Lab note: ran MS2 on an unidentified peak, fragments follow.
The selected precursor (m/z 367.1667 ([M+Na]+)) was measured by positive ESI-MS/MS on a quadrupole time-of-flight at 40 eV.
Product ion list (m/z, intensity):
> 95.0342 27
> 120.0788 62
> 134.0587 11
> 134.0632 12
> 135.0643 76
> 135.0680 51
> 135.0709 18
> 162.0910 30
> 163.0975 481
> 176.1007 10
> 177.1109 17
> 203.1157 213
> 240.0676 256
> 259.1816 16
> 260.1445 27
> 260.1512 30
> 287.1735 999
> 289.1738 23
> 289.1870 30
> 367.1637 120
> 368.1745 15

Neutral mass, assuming [M+Na]+: 367.1667 - 22.9892 = 344.1775 Da.
Against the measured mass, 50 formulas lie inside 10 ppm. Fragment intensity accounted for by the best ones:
C15H26FN4O2P -0.8 ppm, 99%
C16H26ClFN4O -1.3 ppm, 95%
C16H28N2O4S +1.5 ppm, 98%
C14H25FN6OS -5.8 ppm, 89%
Candidate C16H28N2O4S preferred (+1.5 ppm, RDBE 4); candidates such as C15H26FN4O2P achieve the same coverage only with more heteroatom kinds.
Diagnostic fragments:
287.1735 C15H24N2NaO2+, loss of CH4O2S
240.0676 C9H15NNaO3S+, loss of C7H13NO
203.1157 C10H16N2NaO+, loss of C6H12O3S
135.0680 C8H9NO+, loss of C8H19NNaO3S
120.0788 C6H11NNa+, loss of C10H17NO4S
For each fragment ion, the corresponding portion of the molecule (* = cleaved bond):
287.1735 *C1(C(=O)NC(C)C(=O)N2CCCCC2C)CCCC1
240.0676 *C(C)NC(=O)C1(S(C)(=O)=O)CCCC1
120.0788 *N1CCCCC1C
Hence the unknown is CC(NC(=O)C1(S(C)(=O)=O)CCCC1)C(=O)N1CCCCC1C, corresponding to C16H28N2O4S.
